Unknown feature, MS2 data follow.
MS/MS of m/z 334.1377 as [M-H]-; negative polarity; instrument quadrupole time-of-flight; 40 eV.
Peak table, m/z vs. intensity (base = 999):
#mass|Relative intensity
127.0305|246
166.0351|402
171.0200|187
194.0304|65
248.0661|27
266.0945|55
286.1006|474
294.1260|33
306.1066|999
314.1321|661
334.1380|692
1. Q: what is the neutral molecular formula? C17H19F2N3O2
2. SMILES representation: c1cc(C(=O)N2CCOCC2C2CCC2)cc2nc(C(F)F)[nH]c12
